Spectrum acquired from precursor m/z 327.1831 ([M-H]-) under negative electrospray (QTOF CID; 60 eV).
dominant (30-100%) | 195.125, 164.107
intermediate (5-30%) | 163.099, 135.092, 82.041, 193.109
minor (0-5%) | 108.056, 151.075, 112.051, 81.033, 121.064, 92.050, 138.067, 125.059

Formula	C18H24N4O2
Smiles	Cc1ccccc1CC(=O)N1CCCCC1c1nc(COC)n[nH]1
